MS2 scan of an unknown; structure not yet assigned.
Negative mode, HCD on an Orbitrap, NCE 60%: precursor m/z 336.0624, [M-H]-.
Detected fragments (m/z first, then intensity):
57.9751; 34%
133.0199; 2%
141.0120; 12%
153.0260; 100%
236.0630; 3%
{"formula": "C15H13F2N3O2S", "smiles": "Cc1cc(=O)n2c(n1)SCC2CC(=O)Nc1ccc(F)c(F)c1"}
